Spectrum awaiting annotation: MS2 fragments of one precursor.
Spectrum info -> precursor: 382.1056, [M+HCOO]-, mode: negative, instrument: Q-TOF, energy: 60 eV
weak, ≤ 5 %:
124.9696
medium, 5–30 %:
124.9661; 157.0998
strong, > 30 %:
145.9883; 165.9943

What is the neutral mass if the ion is [M+HCOO]-? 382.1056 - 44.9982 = 337.1074 Da.
Considering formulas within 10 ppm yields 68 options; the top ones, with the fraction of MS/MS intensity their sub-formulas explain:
C12H21Cl2N5O2 +0.5 ppm, 100%
C13H18F3N3O2S +0.6 ppm, 100%
C11H15N9O2S +1.4 ppm, 100%
Tie-break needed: C13H18F3N3O2S = C12H21Cl2N5O2 on fragment coverage. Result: C13H18F3N3O2S (+0.6 ppm, RDBE 5).
The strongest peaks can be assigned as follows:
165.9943 C5H3F3NS-, loss of C9H16N2O4
157.0998 C7H13N2O2-, loss of C7H6F3NO2S
145.9883 C5H2F2NS-, loss of C9H17FN2O4
Our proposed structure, O=C(NCCc1nc(C(F)(F)F)cs1)NC1CCC(O)CC1, matches the formula C13H18F3N3O2S.
